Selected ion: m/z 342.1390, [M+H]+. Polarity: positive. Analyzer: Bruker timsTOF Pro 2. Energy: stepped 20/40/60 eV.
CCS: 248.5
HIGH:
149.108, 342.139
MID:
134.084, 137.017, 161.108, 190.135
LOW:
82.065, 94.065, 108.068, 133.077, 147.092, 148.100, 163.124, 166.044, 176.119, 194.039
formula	C17H19N5OS
smiles	Cn1c(C2CC2)nc2c1CCN(Cc1nc(-c3cccs3)no1)C2
